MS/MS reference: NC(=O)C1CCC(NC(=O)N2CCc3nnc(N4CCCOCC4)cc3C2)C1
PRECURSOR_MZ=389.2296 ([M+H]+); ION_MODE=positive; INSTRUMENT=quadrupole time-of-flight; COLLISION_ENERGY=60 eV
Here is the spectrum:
mz 91.0546 intens 8
mz 106.0656 intens 10
mz 134.0679 intens 18
mz 148.0839 intens 9
mz 161.0827 intens 34
mz 174.0909 intens 13
mz 175.0980 intens 34
mz 177.1116 intens 10
mz 188.1064 intens 15
mz 189.1137 intens 33
mz 205.1091 intens 16
mz 207.1371 intens 17
mz 233.1393 intens 100
mz 235.1556 intens 43
mz 261.1351 intens 38
CCS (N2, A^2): 199.0
